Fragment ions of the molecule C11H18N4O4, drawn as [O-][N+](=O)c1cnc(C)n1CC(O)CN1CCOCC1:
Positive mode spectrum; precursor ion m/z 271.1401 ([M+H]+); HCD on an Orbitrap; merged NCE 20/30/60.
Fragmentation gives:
56.0493 5
70.0649 7
72.0805 3
98.0598 4
100.0754 100
126.0911 3
142.0861 2
144.1017 40
224.1395 2
271.1404 27
